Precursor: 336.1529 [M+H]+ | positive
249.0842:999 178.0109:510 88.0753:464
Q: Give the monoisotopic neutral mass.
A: 335.1457
Q: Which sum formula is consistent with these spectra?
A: C14H20F3N3O3
Q: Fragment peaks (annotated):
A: 249.0842 C10H12F3N2O2+; 178.0109 C6H3F3NO2+; 88.0753 C4H10NO+
Q: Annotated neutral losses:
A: C4H9NO (morpholine) to 249.0842
Q: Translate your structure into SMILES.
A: Cc1noc(C(F)(F)F)c1C(=O)NCC(C)(C)N1CCOCC1
Q: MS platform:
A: Orbitrap ID-X
Q: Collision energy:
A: NCE 30
